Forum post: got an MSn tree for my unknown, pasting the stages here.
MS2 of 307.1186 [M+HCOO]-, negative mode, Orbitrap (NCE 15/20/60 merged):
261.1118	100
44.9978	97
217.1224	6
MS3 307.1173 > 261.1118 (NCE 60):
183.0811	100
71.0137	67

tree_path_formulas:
C16H19O6- -(CH2O2)-> C15H17O4-
Formula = C15H18O4
Class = Terpene lactones
Np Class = Terpenoids > Sesquiterpenoids
Name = 8-hydroxy-5,8a-dimethyl-3-methylidene-3a,4,4a,8,9,9a-hexahydrobenzo[f][1]benzofuran-2,7-dione
Smiles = C=C1C(=O)OC2CC3(C)C(O)C(=O)C=C(C)C3CC12
Reported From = Helianthus grosseserratus
